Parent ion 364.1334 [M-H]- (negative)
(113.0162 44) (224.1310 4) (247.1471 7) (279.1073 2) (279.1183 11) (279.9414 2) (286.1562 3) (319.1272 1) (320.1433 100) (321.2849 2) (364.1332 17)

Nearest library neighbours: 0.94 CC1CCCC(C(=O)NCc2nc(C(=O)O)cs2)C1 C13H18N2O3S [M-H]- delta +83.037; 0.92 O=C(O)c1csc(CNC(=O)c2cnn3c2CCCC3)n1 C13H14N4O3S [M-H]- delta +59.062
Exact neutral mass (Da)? 365.1409
Molecular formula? C17H23N3O4S
Can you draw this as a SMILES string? O=C(O)c1csc(CNC(=O)C2CC(=O)N(C3CCCCCC3)C2)n1
Which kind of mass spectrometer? Bruker timsTOF Pro 2
CE: 20/40/60 eV combined
CCS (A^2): 194.4
